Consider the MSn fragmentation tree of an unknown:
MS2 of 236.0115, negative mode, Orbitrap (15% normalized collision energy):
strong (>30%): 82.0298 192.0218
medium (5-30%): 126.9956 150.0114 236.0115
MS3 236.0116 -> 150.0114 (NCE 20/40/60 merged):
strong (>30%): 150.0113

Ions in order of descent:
C11H7ClNO3- -(C3H2O3)-> C8H5ClN-
Adduct	[M-H]-
Formula	C11H8ClNO3
Smiles	Cc1onc(-c2ccccc2Cl)c1C(=O)O
